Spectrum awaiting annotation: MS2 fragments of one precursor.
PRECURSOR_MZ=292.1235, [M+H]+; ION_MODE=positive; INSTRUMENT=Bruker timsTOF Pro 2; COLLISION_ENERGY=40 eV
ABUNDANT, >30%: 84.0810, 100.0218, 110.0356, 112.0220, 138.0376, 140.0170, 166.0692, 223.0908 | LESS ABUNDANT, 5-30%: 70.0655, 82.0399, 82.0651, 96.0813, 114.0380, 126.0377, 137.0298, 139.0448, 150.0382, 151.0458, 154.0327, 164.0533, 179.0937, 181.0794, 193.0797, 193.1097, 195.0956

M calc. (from [M+H]+): 292.1235 - 1.0073 = 291.1162 Da
For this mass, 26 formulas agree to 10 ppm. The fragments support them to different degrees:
C10H18FN5O2S -1.0 ppm, 100%
C11H22N3O2PS -2.8 ppm, 100%
C13H17N5OS +2.9 ppm, 100%
C12H22ClN3OS -3.4 ppm, 86%
Rather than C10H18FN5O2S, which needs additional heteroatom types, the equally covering C13H17N5OS is selected (+2.9 ppm, RDBE 8).
Can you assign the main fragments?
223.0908 C11H15N2OS+, loss of C2H3N3
166.0692 C9H12NS+, loss of C4H6N4O
138.0376 C7H8NS+, loss of C6H10N4O
112.0220 C5H6NS+, loss of C8H12N4O
110.0356 C4H4N3O+, loss of C9H14N2S
100.0218 C4H6NS+, loss of C9H12N4O
84.0810 C5H10N+, loss of C8H8N4OS; tetrahydropyridinium (piperidine type)
Bond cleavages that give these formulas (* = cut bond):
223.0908 *CC(=O)N1CCCCC1c1nc(C)cs1
166.0692 *CCCCC(*)c1nc(C)cs1
138.0376 *CCC(*)c1nc(C)cs1
112.0220 *C(*)c1nc(C)cs1
Pretty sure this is Cc1csc(C2CCCCN2C(=O)Cn2cncn2)n1 - formula checks out as C13H17N5OS.
